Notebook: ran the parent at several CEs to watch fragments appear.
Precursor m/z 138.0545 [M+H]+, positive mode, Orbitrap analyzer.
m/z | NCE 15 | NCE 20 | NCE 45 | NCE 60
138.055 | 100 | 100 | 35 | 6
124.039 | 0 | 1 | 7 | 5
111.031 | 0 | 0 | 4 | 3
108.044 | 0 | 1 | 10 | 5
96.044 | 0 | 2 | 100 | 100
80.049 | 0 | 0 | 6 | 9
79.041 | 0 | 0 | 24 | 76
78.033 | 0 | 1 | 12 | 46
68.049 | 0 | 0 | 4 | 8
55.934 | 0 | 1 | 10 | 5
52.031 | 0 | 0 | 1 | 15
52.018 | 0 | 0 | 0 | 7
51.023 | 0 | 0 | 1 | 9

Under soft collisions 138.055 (C7H8NO2+) leads; under hard collisions 96.044 (C5H6NO+) leads.
fragments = 108.044 C6H6NO+; 96.044 C5H6NO+; 79.041 C5H5N+; 78.033 C5H4N+
formula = C7H7NO2
smiles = COC(=O)c1cccnc1
name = Methyl nicotinate
reported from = Annona muricata
